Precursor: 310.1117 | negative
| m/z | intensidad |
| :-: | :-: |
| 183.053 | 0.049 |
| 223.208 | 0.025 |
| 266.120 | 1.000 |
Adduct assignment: [M-H]-. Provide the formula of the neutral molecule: C15H21NO4S. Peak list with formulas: 266.120 C14H20NO2S-. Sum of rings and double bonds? 6. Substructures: carboxylic acid, sulfonamide, benzene ring, pyrrolidine. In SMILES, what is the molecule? CC(C)c1ccc(S(=O)(=O)N2CCCC2CC(=O)O)cc1. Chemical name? 2-{1-[4-(propan-2-yl)benzenesulfonyl]pyrrolidin-2-yl}acetic acid. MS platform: Bruker timsTOF Pro 2. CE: 20 eV. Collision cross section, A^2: 192.4.
